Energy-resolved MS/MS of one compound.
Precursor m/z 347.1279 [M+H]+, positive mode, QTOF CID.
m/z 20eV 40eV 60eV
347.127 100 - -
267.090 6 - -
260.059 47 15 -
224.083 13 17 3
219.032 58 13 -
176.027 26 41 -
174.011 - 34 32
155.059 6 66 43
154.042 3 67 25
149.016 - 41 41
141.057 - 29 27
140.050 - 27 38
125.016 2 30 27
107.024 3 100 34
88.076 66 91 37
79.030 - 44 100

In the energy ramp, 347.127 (C17H20ClN4O2+) starts as the base peak and 79.030 (C4H3N2+) ends as it.
Fragments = 260.059 C13H11ClN3O+, 224.083 C12H15ClNO+, 176.027 C10H7ClN+, 154.042 C8H9ClN+, 149.016 C9H6Cl+, 141.057 C10H7N+, 125.016 C7H6Cl+, 107.024 C5H3N2O+
Formula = C17H19ClN4O2
Smiles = Cc1nc(C#N)c(NCC(c2ccccc2Cl)N2CCOCC2)o1
